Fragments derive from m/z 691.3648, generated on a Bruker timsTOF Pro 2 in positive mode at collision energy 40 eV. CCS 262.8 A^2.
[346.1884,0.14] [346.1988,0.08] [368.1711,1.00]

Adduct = [2M+H]+
Formula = C17H23N5O3
Fragments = 346.1884 C17H24N5O3+
Rdbe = 9
